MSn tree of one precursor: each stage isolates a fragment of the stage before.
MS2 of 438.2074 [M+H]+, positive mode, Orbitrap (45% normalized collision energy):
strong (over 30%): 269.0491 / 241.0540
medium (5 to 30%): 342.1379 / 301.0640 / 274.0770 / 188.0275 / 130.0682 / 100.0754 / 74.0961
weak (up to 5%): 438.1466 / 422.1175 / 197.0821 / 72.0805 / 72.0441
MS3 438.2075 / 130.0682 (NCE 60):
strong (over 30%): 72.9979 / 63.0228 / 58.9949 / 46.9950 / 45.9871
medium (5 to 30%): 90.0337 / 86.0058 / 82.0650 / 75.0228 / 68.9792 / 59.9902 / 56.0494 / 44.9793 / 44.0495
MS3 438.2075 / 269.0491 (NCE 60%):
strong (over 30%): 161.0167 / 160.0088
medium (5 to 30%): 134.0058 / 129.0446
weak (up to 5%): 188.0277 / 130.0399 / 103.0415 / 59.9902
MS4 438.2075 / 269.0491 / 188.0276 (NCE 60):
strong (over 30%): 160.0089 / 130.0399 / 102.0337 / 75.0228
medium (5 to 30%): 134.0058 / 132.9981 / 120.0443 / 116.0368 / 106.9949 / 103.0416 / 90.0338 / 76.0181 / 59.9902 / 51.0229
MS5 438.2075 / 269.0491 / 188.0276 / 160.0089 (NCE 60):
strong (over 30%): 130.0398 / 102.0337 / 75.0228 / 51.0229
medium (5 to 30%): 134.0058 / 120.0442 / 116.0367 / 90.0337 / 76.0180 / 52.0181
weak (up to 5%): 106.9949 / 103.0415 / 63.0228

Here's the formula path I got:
C22H28N7OS+, minus C16H16N6O gives C6H12NS+
C22H28N7OS+, minus C9H19N3 gives C13H9N4OS+
1. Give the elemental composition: C22H27N7OS
2. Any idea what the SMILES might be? CCN(CC)C(=O)CSc1nc2ccccc2c2nc(CCn3nc(C)cc3C)nn12
